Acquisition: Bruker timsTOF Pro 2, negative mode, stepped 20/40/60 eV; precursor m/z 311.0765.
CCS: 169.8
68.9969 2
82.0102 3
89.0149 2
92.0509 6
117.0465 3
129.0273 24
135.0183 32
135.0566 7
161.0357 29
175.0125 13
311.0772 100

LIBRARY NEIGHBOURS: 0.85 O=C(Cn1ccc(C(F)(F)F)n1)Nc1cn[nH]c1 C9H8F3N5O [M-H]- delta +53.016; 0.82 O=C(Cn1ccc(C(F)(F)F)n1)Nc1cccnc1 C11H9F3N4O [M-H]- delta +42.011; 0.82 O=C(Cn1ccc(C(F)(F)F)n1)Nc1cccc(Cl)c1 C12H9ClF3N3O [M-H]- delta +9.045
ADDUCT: [M-H]-
FORMULA: C13H11F3N4O2
FRAGMENTS: 175.0125 C6H2F3N2O-; 161.0357 C8H5N2O2-; 135.0566 C7H7N2O-; 135.0183 C4H2F3N2-; 129.0273 C5H3F2N2-
SMILES: NC(=O)c1ccc(NC(=O)Cn2ccc(C(F)(F)F)n2)cc1
NAME: 4-{2-[3-(trifluoromethyl)-1H-pyrazol-1-yl]acetamido}benzamide
